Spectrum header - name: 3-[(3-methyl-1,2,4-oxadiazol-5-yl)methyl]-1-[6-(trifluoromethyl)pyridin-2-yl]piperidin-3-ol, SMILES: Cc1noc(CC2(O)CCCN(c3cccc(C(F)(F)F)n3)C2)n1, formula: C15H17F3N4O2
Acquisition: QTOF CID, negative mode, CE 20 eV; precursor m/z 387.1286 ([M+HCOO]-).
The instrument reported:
strong (>30%): 323.113 [C15H14F3N4O-]
medium (5-30%): 108.047 108.053 120.011
weak (<5%): 149.070 259.027
